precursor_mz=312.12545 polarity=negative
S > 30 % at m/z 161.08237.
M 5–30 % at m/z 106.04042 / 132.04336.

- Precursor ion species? [M-H]-
- Calc. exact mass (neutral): 313.1339
- Suggest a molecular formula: C16H16FN5O
- Which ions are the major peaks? 161.08237 C8H9N4-, 132.04336 C6H4N4-
- Compute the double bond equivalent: 11
- Molecular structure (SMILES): CCc1nc2c(NC(=O)NCc3ccc(F)cc3)cccn2n1
- Best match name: 3-{2-ETHYL-[1,2,4]TRIAZOLO[1,5-A]PYRIDIN-8-YL}-1-[(4-FLUOROPHENYL)METHYL]UREA
- Which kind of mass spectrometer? Orbitrap ID-X
- CE: 60% (normalized)
